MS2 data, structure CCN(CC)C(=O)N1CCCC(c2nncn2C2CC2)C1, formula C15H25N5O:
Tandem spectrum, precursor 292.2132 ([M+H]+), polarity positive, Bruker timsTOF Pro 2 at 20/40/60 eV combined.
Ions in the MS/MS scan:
abundant (> 30 %)	219.125 [C11H15N4O+]
less abundant (5–30 %)	292.213 [C15H26N5O+], 100.076 [C5H10NO+], 72.045 [C3H6NO+]
low abundance (≤ 5 %)	176.119 [C10H14N3+], 136.087 [C7H10N3+], 134.072 [C7H8N3+]
CCS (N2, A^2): 167.9
